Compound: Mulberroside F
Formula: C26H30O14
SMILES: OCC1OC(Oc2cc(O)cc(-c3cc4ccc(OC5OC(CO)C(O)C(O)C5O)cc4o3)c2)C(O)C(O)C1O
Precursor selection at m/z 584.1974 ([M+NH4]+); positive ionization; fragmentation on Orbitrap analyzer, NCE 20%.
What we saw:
INTENSE, over 30%	243.065 405.118
MODERATE, 5 to 30%	85.028 145.050
FAINT, up to 5%	127.039 163.060 267.064
